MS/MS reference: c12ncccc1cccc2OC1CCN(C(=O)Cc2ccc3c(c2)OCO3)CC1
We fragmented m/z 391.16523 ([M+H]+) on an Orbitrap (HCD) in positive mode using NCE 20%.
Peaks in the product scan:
[84.08062,20.2] C5H10N+, [146.05997,4.5] C9H8NO+, [176.07063,4.5] C10H10NO2+, [204.06552,17.2] C11H10NO3+, [246.11247,10.3] C14H16NO3+, [391.16473,100.0] C23H23N2O4+
